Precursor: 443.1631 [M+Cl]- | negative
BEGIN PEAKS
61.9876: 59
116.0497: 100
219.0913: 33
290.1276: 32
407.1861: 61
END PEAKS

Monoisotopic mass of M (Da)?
408.1950
Formula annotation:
C26H24N4O
The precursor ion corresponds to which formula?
C26H24ClN4O-
Top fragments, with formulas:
407.1861 C26H23N4O-; 290.1276 C18H16N3O-; 219.0913 C15H11N2-; 116.0497 C8H6N-
Can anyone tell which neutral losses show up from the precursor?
ClH (hydrogen chloride) to 407.1861
Canonical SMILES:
O=C(CCn1ccc2ccccc21)NC(Cc1ccccc1)c1nc2ccccc2[nH]1
Which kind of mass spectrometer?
Orbitrap ID-X
CE:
merged NCE 15/20/60
